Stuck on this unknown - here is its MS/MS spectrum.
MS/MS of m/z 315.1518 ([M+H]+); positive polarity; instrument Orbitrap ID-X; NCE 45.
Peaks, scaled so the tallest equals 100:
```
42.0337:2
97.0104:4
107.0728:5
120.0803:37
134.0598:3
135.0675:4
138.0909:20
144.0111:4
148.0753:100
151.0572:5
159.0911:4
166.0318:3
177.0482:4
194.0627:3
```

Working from [M+H]+: M = 315.1518 - 1.0073 = 314.1445 Da.
Taking C18H22N2OS from the 21 candidates at 5 ppm (-2.4 ppm error, RDBE 9).
Here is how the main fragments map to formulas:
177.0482 C9H9N2S+, loss of C9H14O
159.0911 C10H11N2+, loss of C8H12OS
151.0572 C9H11S+, loss of C9H12N2O
148.0753 C9H10NO+, loss of C9H13NS
120.0803 C8H10N+, loss of C10H13NOS
107.0728 C7H9N+, loss of C11H14NOS
97.0104 C5H5S+, loss of C13H18N2O
Substructures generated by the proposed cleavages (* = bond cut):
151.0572 *CCC(CC*)c1cccs1
148.0753 *CC(=O)Nc1ccccc1C
107.0728 *Nc1ccccc1C
97.0104 *C(*)c1cccs1
Compound: c1(NC(=O)CN2CCC(c3cccs3)CC2)ccccc1C; Formula: C18H22N2OS
